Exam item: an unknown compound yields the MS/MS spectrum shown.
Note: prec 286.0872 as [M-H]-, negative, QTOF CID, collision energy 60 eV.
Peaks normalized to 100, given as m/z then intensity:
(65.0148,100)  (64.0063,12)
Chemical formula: C11H17N3O4S. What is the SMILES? COC(=O)c1cc(S(=O)(=O)N(C)C(C)C2CC2)[nH]n1.
